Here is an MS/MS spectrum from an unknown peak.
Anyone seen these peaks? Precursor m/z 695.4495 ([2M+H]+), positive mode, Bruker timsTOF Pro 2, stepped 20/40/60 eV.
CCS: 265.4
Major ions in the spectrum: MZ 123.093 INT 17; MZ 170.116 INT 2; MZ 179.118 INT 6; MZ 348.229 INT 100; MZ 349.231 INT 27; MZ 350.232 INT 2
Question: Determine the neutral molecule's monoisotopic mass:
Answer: 347.2209
Question: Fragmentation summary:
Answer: 348.229 C19H30N3O3+, 179.118 C10H15N2O+, 123.093 C7H11N2+
Question: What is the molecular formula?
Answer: C19H29N3O3
Question: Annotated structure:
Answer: Cc1nn(C)c(C)c1CC(C)C(=O)N1C(C(=O)O)CC2CCCCC21
